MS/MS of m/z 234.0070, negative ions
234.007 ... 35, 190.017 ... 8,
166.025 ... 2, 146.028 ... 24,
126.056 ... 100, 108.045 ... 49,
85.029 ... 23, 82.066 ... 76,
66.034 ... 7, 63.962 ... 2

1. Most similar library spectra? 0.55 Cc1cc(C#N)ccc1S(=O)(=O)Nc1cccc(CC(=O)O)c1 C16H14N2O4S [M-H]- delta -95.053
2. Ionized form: [M-H]-
3. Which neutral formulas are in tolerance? C8H2FN5O3 (+0.5 ppm), C5H7Cl2N7 (+1.2 ppm), C6H4F3N5S (+1.4 ppm), C5H11F2NO3S2 (-2.4 ppm), C7H9NO6S (-3.3 ppm); 9 CHNOPSFCl formulas within 5 ppm
4. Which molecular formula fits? C7H9NO6S
5. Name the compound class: Carboxylic acids and derivatives / Amino acids, peptides, and analogues
6. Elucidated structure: NC1(C(=O)O)CS(=O)(=O)C2C(C(=O)O)C21
7. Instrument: Orbitrap ID-X
8. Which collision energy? NCE 15%
